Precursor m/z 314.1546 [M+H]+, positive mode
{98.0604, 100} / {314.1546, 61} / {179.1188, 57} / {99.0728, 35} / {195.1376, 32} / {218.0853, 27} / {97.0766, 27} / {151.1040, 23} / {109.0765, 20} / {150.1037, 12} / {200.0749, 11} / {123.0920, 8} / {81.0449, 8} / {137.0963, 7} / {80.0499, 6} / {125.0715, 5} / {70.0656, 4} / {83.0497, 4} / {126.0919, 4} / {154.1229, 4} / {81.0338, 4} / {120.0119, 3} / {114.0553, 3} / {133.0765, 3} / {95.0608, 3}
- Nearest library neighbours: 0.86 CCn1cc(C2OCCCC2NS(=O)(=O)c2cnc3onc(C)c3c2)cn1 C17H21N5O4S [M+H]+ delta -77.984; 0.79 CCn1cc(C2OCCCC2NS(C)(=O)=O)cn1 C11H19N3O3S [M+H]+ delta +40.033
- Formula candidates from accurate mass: C14H20F5NO (+2.6 ppm), C14H23N3O3S (+4.2 ppm), C9H24ClN7OS (+6.9 ppm), C11H25ClFN5S (-9.6 ppm); 34 CHNOPSFCl formulas within 10 ppm
- Formula: C14H23N3O3S
- Give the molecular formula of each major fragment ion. 218.0853 C9H16NO3S+, 200.0749 C9H14NO2S+, 179.1188 C10H15N2O+, 150.1037 C8H12N3+, 123.0920 C7H11N2+, 109.0765 C6H9N2+, 98.0604 C5H8NO+, 97.0766 C5H9N2+
- Which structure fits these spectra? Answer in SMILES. C=CCCS(=O)(=O)NC1CCCOC1c1cnn(CC)c1
- Which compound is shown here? rac-N-[(2R,3S)-2-(1-ethyl-1H-pyrazol-4-yl)oxan-3-yl]but-3-ene-1-sulfonamide
- MS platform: Bruker timsTOF Pro 2
- Which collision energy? 20/40/60 eV combined
